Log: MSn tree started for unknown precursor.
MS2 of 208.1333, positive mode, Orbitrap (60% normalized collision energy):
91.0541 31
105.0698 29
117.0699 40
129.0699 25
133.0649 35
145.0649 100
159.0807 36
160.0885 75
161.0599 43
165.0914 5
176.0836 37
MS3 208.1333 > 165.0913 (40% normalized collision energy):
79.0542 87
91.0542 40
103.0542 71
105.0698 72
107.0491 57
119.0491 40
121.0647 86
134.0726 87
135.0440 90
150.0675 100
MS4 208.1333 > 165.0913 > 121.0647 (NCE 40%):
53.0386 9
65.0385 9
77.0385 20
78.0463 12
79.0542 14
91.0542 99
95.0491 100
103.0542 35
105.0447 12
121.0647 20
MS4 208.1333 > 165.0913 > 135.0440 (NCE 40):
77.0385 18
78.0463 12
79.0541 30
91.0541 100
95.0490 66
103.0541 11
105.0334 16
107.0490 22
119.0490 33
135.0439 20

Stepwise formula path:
C12H18NO2+ -(C2H5N)-> C10H13O2+ -(C2H4O)-> C8H9O+
C12H18NO2+ -(C2H5N)-> C10H13O2+ -(C2H6)-> C8H7O2+
- Adduct: [M+H]+
- Molecular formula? C12H17NO2
- Report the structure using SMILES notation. COc1cc2c(cc1OC)C(C)NCC2
- Name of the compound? Salsolidine
- Has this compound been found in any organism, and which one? Alhagi maurorum
